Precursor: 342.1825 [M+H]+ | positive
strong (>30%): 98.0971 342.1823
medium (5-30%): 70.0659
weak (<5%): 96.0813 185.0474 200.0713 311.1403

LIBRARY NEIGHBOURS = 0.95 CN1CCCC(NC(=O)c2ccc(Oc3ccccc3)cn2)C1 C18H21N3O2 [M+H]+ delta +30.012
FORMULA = C19H23N3O3
FRAGMENTS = 200.0713 C12H10NO2+; 98.0971 C6H12N+; 70.0659 C4H8N+
NAME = 5-(3-methoxyphenoxy)-N-(1-methylpiperidin-3-yl)pyridine-2-carboxamide
SMILES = COc1cccc(Oc2ccc(C(=O)NC3CCCN(C)C3)nc2)c1
INSTRUMENT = Bruker timsTOF Pro 2
COLLISION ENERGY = 20/40/60 eV combined
CCS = 196.8
